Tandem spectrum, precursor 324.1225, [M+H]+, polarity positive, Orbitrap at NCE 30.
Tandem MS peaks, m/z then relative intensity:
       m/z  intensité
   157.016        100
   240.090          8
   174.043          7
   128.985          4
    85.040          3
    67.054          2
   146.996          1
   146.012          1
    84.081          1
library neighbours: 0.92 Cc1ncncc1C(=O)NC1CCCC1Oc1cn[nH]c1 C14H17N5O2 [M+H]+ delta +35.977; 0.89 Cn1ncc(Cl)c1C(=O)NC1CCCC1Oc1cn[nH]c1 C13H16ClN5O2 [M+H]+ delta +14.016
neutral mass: 323.1149
candidate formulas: C14H18ClN5O2 (+1.0 ppm), C9H21ClF3N5S (-1.9 ppm), C12H14FN7O3 (+3.1 ppm), C12H22FN3O2S2 (+4.6 ppm); 26 CHNOPSFCl formulas within 5 ppm
formula: C14H18ClN5O2
smiles: CCn1ncc(Cl)c1C(=O)NC1CCCC1Oc1cn[nH]c1
